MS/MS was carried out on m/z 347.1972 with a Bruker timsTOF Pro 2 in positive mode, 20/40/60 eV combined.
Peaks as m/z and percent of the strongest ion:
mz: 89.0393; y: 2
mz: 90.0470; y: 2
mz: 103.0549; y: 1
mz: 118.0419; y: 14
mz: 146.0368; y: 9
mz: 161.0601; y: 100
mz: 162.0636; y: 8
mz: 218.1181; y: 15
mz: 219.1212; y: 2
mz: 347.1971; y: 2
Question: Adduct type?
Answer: [M+H]+
Question: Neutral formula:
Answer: C19H26N2O4
Question: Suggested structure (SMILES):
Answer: COc1cccc2cc(CNC(C)(C)C(=O)N3CCC(O)CC3)oc12
